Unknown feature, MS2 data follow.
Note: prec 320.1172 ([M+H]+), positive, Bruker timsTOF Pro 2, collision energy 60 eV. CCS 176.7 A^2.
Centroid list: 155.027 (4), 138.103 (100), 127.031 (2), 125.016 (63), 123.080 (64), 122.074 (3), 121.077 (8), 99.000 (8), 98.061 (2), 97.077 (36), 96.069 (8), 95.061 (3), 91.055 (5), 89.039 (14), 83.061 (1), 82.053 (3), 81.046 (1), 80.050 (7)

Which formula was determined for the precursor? C16H19ClN3O2+. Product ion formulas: 138.103 C7H12N3+, 125.016 C7H6Cl+, 123.080 C8H11O+, 121.077 C7H9N2+, 89.039 C7H5+. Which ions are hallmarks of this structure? 125.016 = chlorobenzyl; 91.055 = benzyl/tropylium. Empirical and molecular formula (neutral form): C16H18ClN3O2. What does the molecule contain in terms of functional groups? amide, methoxy, benzene ring, pyrimidine, aryl chloride. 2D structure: CCc1cc(NC(=O)Cc2c(Cl)cccc2OC)nc(C)n1.
